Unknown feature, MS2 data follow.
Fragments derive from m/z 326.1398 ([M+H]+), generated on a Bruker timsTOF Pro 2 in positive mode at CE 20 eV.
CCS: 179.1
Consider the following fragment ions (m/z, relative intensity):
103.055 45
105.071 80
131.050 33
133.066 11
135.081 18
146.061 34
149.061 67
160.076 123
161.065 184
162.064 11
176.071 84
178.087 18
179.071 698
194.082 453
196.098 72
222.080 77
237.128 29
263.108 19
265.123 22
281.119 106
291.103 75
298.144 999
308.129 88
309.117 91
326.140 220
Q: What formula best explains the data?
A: C19H19NO4
Q: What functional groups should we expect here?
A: carboxylic acid; amide; methoxy; benzene ring
Q: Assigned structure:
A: c1cc(CCNC(=O)C2Cc3ccccc32)c(OC)cc1C(=O)O
